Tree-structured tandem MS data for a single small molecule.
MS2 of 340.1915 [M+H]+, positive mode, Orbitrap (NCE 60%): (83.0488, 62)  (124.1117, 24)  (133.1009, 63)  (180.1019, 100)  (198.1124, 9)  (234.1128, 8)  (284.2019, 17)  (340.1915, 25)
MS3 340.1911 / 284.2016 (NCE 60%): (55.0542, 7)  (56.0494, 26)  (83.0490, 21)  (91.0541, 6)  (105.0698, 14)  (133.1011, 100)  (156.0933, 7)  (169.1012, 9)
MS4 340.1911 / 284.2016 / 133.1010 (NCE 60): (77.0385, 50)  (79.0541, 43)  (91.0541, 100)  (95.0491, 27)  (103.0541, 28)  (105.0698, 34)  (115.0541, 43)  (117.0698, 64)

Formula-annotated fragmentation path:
C21H26NO3+, minus C2O2 gives C19H26NO+
FORMULA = C21H25NO3
SMILES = Cc1cc(C)c(-c2c(O)c3c(n(C)c2=O)CC(C)(C)CC3=O)c(C)c1
